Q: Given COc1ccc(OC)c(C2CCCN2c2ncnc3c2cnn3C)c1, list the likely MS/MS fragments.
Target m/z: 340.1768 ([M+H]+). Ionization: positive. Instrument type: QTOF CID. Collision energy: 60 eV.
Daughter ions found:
intense:
91.0549 / 117.0701 / 121.0653 / 133.0513 / 133.0654 / 145.0651 / 161.0601 / 162.0751
Ion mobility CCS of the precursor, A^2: 178.7
